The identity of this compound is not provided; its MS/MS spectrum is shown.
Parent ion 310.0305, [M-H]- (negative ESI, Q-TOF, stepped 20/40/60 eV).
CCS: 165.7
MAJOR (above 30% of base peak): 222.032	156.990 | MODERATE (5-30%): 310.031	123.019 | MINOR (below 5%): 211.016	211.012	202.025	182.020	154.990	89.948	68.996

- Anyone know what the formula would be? C10H12F3N3OS2
- Candidate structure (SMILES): CC(Sc1nnc(C2CC2)s1)C(=O)NCC(F)(F)F
- Name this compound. 2-[(5-cyclopropyl-1,3,4-thiadiazol-2-yl)sulfanyl]-N-(2,2,2-trifluoroethyl)propanamide
